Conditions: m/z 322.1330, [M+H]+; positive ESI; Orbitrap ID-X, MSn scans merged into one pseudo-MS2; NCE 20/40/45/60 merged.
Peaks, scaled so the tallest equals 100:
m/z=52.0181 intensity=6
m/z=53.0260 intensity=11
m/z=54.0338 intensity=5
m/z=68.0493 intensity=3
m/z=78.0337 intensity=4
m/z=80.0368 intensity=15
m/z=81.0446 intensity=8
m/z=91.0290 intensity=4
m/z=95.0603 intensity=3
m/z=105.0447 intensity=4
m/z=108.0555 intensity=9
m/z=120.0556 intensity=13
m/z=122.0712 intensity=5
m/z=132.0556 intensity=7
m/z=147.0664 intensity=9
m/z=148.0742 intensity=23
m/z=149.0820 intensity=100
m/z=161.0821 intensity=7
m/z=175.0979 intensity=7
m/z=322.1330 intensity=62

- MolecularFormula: C14H19N5O2S
- Structure, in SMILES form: Cc1cc2c(N3CCN(S(=O)(=O)C4CC4)CC3)nccn2n1
